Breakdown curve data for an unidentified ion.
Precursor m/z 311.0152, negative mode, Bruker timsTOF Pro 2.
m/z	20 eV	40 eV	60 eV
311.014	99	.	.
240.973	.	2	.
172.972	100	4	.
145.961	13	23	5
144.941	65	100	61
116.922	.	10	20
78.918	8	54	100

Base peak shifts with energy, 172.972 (C5H6BrN2-) first, then 78.918 (Br-) at the top of the ramp.
ADDUCT: [M-H]-
FRAGMENTS: 172.972 C5H6BrN2-, 144.941 C3H2BrN2-, 78.918 Br-
FORMULA: C11H13BrN4O2
SMILES: CCc1cnc(NC(=O)c2c(Br)cnn2CC)o1
